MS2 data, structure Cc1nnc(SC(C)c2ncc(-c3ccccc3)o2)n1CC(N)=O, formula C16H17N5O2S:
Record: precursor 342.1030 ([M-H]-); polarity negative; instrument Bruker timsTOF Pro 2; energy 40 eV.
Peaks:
# | m/z | I
:-: | :-: | :-:
1 | 127.0213 | 100
2 | 114.0136 | 93
3 | 154.0080 | 27
4 | 171.0333 | 23
5 | 82.0400 | 4
6 | 113.0041 | 3
CCS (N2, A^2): 179.2
